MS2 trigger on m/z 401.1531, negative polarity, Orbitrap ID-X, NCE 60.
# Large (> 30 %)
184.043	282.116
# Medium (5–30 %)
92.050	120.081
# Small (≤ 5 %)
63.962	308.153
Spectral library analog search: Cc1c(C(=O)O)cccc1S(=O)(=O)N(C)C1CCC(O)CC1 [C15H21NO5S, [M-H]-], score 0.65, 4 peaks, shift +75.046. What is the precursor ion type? [M-H]-. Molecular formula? C21H26N2O4S. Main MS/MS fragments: 282.116 C14H20NO3S-; 184.043 C8H10NO2S-; 120.081 C8H10N-; 92.050 C6H6N-; 63.962 O2S-. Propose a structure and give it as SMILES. c1ccccc1NC(=O)OC1CCCC(NS(=O)(=O)c2cc(C)ccc2C)C1.
